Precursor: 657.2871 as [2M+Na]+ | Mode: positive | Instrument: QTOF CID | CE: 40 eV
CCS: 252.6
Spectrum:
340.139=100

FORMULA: C15H19N5O3
